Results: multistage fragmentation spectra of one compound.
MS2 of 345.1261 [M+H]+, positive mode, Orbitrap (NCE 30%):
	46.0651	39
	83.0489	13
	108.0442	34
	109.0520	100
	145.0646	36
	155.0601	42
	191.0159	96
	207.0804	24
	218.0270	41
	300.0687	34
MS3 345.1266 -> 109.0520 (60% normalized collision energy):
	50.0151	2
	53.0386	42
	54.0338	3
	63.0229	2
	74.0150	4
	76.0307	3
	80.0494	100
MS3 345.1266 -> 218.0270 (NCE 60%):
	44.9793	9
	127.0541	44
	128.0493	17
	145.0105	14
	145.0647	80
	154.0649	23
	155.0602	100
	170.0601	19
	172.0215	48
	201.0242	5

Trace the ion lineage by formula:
C18H21N2O3S+ -(C12H14NO2S)-> C6H7NO+
C18H21N2O3S+ -(C7H13NO)-> C11H8NO2S+
- Formula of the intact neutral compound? C18H20N2O3S
- Structural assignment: CN(C)C(CNS(=O)(=O)c1ccc2ccccc2c1)c1ccco1
